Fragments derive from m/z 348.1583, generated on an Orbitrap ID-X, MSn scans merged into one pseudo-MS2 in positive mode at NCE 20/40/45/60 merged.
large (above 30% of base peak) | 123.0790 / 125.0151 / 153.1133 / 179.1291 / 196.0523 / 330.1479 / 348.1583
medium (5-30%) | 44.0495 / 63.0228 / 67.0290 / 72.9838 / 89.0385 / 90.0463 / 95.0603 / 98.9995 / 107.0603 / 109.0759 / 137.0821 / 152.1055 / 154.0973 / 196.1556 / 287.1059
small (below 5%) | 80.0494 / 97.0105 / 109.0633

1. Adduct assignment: [M+H]+
2. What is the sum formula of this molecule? C17H22ClN5O
3. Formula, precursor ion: C17H23ClN5O+
4. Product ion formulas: 330.1479 C17H21ClN5+, 287.1059 C15H16ClN4+, 196.0523 C10H11ClNO+, 179.1291 C9H15N4+, 153.1133 C7H13N4+, 125.0151 C7H6Cl+, 123.0790 C6H9N3+, 89.0385 C7H5+
5. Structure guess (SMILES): Cc1cc(N(C)C)nc(NCCNC(=O)Cc2ccc(Cl)cc2)n1
